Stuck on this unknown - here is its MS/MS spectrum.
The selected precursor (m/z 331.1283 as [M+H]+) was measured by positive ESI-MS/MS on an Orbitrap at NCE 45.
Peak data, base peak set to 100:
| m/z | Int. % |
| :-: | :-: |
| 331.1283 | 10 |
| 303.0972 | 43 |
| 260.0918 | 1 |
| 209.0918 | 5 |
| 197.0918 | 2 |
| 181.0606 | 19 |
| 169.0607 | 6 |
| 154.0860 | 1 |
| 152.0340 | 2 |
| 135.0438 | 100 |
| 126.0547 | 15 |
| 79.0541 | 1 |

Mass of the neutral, [M+H]+ basis: 331.1283 - 1.0073 = 330.1210 Da
Entry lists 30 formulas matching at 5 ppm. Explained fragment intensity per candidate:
C15H20F2N2O2S -1.0 ppm, 100%
C17H18N2O5 -1.7 ppm, 100%
C10H18N8O3S -3.7 ppm, 100%
Fragment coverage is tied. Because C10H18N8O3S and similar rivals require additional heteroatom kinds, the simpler C17H18N2O5 is chosen (-1.7 ppm; RDBE 10).
Fragment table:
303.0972 C15H15N2O5+, loss of ethylene (C2H4)
209.0918 C10H13N2O3+, loss of C7H6O2
181.0606 C8H9N2O3+, loss of C9H10O2
169.0607 C7H9N2O3+, loss of C10H10O2
135.0438 C8H7O2+, loss of C9H12N2O3; methylenedioxybenzyl or methoxybenzoyl
126.0547 C6H8NO2+, loss of C11H11NO3
Bond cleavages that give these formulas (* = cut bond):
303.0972 *Oc1cn(C)c(C(=O)NCc2ccc3c(c2)OCO3)cc1=O
209.0918 *CNC(=O)c1cc(=O)c(OCC)cn1C
169.0607 *NC(=O)c1cc(=O)c(O*)cn1C
135.0438 *Cc1ccc2c(c1)OCO2
Formula C17H18N2O5 - structure CCOc1cn(C)c(C(=O)NCc2ccc3c(c2)OCO3)cc1=O.
